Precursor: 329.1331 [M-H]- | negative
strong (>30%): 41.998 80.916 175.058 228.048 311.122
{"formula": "C18H22N2O2S", "neutral_losses": "H2O (water) to 311.122", "name": "5-benzyl-2-[(2,2-dimethylpropanoyl)amino]-4-methyl-3-thiophenecarboxamide", "smiles": "Cc1c(Cc2ccccc2)sc(NC(=O)C(C)(C)C)c1C(N)=O", "instrument": "Orbitrap ID-X", "collision_energy": "60% (normalized)"}
